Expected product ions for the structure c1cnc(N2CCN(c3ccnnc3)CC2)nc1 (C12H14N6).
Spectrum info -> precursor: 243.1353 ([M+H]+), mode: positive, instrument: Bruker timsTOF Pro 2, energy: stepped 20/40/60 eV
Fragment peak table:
79.0297 (124)
80.0502 (128)
81.0458 (42)
95.0611 (130)
96.0566 (87)
122.0717 (1000)
148.0874 (64)
243.1360 (405)
Collision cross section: 156.0
